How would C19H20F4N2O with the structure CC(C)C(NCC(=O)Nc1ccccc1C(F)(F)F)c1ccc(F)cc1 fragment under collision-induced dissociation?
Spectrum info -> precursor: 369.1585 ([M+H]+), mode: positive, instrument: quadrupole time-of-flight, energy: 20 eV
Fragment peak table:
151.0927 100
219.0746 31 C9H10F3N2O+
109.0454 31
162.0535 5
123.0609 2 C8H8F+
CCS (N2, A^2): 184.1
